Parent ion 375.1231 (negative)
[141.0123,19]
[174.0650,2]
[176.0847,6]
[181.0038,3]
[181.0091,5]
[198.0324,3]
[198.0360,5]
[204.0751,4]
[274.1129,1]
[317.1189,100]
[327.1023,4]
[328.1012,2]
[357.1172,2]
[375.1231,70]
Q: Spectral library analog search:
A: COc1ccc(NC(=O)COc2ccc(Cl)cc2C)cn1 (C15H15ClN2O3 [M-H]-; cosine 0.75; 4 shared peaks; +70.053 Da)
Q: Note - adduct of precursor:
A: [M-H]-
Q: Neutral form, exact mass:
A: 376.1302
Q: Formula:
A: C18H21ClN4O3
Q: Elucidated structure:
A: Cc1cc(Cl)ccc1OCC(=O)NCC1CCn2ncc(C(N)=O)c2C1
Q: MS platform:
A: Bruker timsTOF Pro 2
Q: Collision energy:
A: 20 eV
Q: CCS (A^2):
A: 186.7
